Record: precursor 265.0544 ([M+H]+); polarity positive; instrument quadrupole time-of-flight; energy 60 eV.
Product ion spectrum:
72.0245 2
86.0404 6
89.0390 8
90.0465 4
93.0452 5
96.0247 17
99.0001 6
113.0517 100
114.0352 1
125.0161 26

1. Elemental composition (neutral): C13H10ClFN2O
2. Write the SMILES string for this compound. O=C(Cc1cccc(Cl)c1)Nc1ccncc1F
